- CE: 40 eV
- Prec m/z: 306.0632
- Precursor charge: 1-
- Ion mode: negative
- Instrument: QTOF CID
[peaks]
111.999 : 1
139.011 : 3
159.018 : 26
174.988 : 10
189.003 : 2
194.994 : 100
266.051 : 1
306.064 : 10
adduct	[M-H]-
neutral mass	307.0699
precursor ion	C12H12ClF3N3O-
fragments	194.994 C6H3ClF3N2-, 174.988 C6H2ClF2N2-, 159.018 C6H2F3N2-
formula	C12H13ClF3N3O
rdbe	6
groups	lactam; pyridine; trifluoromethyl; aryl chloride
smiles	O=C1CCCC(CNc2ncc(C(F)(F)F)cc2Cl)N1
name	(6R)-6-({[3-chloro-5-(trifluoromethyl)pyridin-2-yl]amino}methyl)piperidin-2-one
